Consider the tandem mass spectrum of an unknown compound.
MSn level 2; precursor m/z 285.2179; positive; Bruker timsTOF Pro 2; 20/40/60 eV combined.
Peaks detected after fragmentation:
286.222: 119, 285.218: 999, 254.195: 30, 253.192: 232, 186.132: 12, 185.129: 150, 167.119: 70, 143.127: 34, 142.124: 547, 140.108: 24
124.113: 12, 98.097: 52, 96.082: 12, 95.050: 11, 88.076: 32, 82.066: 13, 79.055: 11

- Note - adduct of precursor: [M+H]+
- Which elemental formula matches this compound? C15H28N2O3
- What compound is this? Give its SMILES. COC1(CC(=O)NCC2CCN(CCO)CC2)CCC1
